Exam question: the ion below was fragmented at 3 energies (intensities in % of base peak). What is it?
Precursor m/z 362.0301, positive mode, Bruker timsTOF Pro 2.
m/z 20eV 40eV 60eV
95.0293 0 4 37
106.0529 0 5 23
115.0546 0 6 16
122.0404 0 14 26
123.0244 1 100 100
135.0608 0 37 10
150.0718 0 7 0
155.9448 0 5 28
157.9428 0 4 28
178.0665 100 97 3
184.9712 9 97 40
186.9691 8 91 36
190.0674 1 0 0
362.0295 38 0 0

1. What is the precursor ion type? [M+H]+
2. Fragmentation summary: 184.9712 C6H6BrN2+, 178.0665 C10H9FNO+, 155.9448 C5H3BrN+, 106.0529 C6H6N2+, 95.0293 C6H4F+
3. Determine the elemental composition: C16H13BrFN3O
4. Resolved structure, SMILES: Fc1ccc(-c2nc(CCNc3cncc(Br)c3)co2)cc1
